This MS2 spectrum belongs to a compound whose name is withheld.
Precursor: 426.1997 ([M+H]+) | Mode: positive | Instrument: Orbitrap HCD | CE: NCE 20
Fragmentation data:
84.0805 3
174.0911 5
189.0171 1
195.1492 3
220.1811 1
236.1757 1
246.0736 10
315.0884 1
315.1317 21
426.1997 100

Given [M+H]+, one obtains M = 426.1997 - 1.0073 = 425.1924 Da.
Accurate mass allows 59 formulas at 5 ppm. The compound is C21H26F3N3O3 (-0.5 ppm, 9 rings plus double bonds).
Annotated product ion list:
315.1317 C15H18F3N2O2+, loss of C6H9NO
246.0736 C11H11F3NO2+, loss of C10H16N2O
174.0911 C11H12NO+, loss of C10H15F3N2O2
84.0805 C5H10N+, loss of C16H17F3N2O3
For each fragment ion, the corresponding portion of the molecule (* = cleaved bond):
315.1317 *CC(*)N1CCCN(C(=O)c2ccccc2OC(F)(F)F)CC1
84.0805 *CN(*)CC1CC1
Annotated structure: 1-(CYCLOPROPYLMETHYL)-3-{4-[2-(TRIFLUOROMETHOXY)BENZOYL]-1,4-DIAZEPAN-1-YL}PYRROLIDIN-2-ONE (C21H26F3N3O3), O=C(c1ccccc1OC(F)(F)F)N1CCCN(C2CCN(CC3CC3)C2=O)CC1
